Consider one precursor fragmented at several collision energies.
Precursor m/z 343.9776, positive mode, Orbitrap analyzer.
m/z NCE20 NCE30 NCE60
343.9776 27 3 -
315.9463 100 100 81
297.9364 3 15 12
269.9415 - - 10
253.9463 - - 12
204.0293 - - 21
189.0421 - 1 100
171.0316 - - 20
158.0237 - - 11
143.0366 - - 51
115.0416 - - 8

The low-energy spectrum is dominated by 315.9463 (C10H7INO3+), the high-energy spectrum by 189.0421 (C10H7NO3+).
adduct: [M+H]+
fragments: 315.9463 C10H7INO3+, 297.9364 C10H5INO2+, 253.9463 C9H5IN+, 189.0421 C10H7NO3+, 171.0316 C10H5NO2+, 158.0237 C9H4NO2+, 143.0366 C9H5NO+
formula: C12H10INO3
smiles: c12[nH]cc(C(=O)OCC)c(=O)c1cccc2I
